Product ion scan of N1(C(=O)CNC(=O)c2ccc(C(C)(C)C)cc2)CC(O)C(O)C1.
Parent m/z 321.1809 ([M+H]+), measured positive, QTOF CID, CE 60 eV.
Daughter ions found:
86.061 5 C4H8NO+
91.055 30
103.055 6
104.072 14 C4H10NO2+
105.071 37
115.055 6 C9H7+
117.071 16 C9H9+
118.079 56 C9H10+
131.086 5 C10H11+
133.102 17 C10H13+
146.074 46 C10H10O+
161.097 100 C11H13O+
